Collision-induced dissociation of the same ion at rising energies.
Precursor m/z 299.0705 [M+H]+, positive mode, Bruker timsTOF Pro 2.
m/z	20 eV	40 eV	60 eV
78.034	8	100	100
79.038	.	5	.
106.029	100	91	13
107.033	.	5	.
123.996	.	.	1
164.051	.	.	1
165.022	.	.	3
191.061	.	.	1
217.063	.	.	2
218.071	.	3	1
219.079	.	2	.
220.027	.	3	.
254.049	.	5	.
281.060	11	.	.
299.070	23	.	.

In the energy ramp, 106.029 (C6H4NO+) starts as the base peak and 78.034 (C5H4N+) ends as it.
Question: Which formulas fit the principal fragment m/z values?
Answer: 281.060 C15H10ClN4+, 106.029 C6H4NO+, 78.034 C5H4N+
Question: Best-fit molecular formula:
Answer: C15H11ClN4O
Question: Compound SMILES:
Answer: O=C(Nc1cccc(Cl)c1-n1cccn1)c1cccnc1
Question: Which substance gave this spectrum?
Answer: N-[3-chloro-2-(1H-pyrazol-1-yl)phenyl]pyridine-3-carboxamide
